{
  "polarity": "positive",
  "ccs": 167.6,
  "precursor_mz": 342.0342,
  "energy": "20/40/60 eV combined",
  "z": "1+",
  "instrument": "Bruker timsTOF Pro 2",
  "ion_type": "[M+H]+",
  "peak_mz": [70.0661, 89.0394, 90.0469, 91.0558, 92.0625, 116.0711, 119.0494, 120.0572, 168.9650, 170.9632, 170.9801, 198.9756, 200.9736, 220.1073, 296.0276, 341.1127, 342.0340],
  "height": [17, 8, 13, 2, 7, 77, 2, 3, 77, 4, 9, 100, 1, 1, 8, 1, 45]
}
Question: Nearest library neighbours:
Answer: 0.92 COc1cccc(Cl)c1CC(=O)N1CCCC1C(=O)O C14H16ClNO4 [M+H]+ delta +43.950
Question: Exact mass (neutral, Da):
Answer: 341.0263
Question: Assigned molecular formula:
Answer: C14H16BrNO4
Question: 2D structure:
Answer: COc1ccc(Br)cc1CC(=O)N1CCCC1C(=O)O
Question: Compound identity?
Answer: (2R)-1-[2-(5-bromo-2-methoxyphenyl)acetyl]pyrrolidine-2-carboxylic acid
